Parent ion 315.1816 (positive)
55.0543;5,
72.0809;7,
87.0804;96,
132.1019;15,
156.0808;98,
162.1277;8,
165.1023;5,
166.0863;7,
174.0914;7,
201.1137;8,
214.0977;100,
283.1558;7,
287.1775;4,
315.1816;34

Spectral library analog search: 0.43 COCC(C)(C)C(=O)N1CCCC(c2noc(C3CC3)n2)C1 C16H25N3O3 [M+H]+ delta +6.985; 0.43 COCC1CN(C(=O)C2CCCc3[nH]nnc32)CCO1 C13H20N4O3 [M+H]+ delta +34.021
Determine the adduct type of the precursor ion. [M+H]+
Predicted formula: C17H22N4O2
Fragment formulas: 201.1137 C11H13N4+; 132.1019 C6H14NO2+; 87.0804 C5H11O+
Inferred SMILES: c1cccc(-n2nnc3c2CCN(C(=O)C(C)(C)COC)C3)c1
Instrument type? Orbitrap ID-X
Energy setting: NCE 20%
